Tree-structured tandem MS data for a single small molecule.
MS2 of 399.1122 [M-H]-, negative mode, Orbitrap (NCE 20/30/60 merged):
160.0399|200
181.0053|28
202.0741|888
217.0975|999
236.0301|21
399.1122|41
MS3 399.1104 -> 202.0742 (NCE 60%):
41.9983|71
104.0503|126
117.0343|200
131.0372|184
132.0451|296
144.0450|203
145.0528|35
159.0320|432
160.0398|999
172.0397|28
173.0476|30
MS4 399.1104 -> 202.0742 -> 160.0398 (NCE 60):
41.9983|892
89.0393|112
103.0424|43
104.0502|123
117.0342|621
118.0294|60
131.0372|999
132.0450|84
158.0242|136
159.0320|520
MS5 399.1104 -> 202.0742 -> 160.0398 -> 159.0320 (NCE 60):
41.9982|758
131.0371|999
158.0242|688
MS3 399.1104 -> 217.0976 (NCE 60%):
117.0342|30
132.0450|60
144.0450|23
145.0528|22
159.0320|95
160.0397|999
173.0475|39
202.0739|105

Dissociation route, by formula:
C21H20ClN2O4- -(C10H10ClO2)-> C11H10N2O2- -(C2H4N)-> C9H6NO2- -(H)-> C9H5NO2-
C21H20ClN2O4- -(C9H7ClO2)-> C12H13N2O2-
formula	C21H21ClN2O4
smiles	COc1ccc2c(c1)C1(CCN(C(=O)Cc3ccc(OC)c(Cl)c3)C1)C(=O)N2
name	1'-[2-(3-CHLORO-4-METHOXYPHENYL)ACETYL]-5-METHOXY-1,2-DIHYDROSPIRO[INDOLE-3,3'-PYRROLIDIN]-2-ONE
